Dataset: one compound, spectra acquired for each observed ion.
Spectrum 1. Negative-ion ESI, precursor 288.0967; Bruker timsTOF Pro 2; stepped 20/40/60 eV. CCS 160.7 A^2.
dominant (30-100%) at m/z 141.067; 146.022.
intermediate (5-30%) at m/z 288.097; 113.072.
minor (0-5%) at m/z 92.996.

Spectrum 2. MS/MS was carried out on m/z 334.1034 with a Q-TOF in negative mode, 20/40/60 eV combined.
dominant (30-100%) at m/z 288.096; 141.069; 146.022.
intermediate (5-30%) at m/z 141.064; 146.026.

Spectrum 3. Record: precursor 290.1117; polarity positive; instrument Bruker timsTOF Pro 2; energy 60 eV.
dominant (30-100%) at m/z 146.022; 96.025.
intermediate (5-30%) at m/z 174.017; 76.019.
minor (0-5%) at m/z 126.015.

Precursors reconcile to 289.1040 from 288.0967 as [M-H]-; 289.1052 from 334.1034 as [M+HCOO]-; 289.1044 from 290.1117 as [M+H]+.
- Predicted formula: C12H14F3N3O2
- Assign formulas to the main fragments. from the [M+HCOO]- precursor, 288.096 C12H13F3N3O2-, 146.022 C6H3F3N-
- Substance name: N-(propan-2-yl)-2-{[2-(trifluoromethyl)pyridin-3-yl]formamido}acetamide
- SMILES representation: CC(C)NC(=O)CNC(=O)c1cccnc1C(F)(F)F
